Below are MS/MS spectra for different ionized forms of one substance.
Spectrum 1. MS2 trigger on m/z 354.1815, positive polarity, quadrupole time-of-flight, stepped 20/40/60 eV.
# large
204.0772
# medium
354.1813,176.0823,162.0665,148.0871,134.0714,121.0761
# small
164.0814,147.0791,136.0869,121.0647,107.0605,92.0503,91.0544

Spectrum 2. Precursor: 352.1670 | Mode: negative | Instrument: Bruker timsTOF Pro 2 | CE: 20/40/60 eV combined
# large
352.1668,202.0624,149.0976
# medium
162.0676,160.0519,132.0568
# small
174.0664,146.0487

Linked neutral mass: 353.1742 from 354.1815 as [M+H]+, 353.1743 from 352.1670 as [M-H]-
{"formula": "C20H23N3O3", "fragments": "from the [M-H]- precursor, 202.0624 C10H8N3O2-; 162.0676 C8H8N3O-; 160.0519 C8H6N3O-; 149.0976 C10H13O-; 132.0568 C7H6N3-", "smiles": "Cc1ccnc2c1NC(=O)CN2C(=O)COc1ccccc1C(C)(C)C"}
